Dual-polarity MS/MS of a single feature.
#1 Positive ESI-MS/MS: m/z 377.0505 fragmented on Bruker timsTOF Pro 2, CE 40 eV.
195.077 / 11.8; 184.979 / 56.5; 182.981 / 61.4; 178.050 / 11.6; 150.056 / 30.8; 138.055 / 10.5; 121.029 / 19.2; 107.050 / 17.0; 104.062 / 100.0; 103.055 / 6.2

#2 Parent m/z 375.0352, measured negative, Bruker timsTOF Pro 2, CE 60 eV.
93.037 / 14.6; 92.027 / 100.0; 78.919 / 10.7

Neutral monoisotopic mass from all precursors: 376.0432 from 377.0505 as [M+H]+; 376.0425 from 375.0352 as [M-H]-.
FORMULA	C17H17BrN2O3
FRAGMENTS	from the [M-H]- precursor, 92.027 C6H4O-; 78.919 Br-
NAME	N-[1-(4-bromophenyl)ethyl]-4-(carbamoylmethoxy)benzamide
SMILES	CC(NC(=O)c1ccc(OCC(N)=O)cc1)c1ccc(Br)cc1
